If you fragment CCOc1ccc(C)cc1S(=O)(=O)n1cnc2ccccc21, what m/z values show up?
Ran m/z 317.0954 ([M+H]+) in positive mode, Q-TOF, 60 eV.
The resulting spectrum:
65.039 31
77.039 86 C6H5+
78.046 100 C6H6+
79.054 58 C6H7+
91.054 83 C7H7+
109.011 56 C6H5S+
110.018 29 C6H6S+
127.021 35 C6H7OS+
CCS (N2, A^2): 166.8
